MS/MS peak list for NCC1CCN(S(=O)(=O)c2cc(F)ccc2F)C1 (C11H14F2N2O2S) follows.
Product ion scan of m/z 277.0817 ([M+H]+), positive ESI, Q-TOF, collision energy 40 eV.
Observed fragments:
68.050 | 0.02 "C4H6N+" / 82.065 | 0.14 "C5H8N+" / 83.073 | 0.10 "C5H9N+" / 101.020 | 0.04 / 113.020 | 1.00 "C6H3F2+" / 129.015 | 0.14 / 141.027 | 0.31 / 160.987 | 0.03 "C6H3F2OS+" / 176.982 | 0.68 "C6H3F2O2S+" / 206.009 | 0.04 "C7H6F2NO2S+" / 260.056 | 0.06 "C11H12F2NO2S+"
